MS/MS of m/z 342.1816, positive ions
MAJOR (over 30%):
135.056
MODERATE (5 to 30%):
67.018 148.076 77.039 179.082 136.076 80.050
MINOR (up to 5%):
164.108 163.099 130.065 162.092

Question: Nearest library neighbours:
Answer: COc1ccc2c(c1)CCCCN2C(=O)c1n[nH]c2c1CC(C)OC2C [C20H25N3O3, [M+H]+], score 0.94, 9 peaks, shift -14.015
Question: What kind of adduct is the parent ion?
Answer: [M+H]+
Question: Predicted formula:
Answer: C19H23N3O3
Question: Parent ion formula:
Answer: C19H24N3O3+
Question: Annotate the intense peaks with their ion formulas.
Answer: 179.082 C9H11N2O2+; 148.076 C9H10NO+; 135.056 C7H7N2O+; 77.039 C6H5+; 67.018 C4H3O+
Question: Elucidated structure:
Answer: COc1ccc2c(c1)CCCN2C(=O)c1n[nH]c2c1CC(C)OC2C
Question: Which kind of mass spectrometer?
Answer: Bruker timsTOF Pro 2
Question: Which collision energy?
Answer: 60 eV
Question: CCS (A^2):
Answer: 185.7
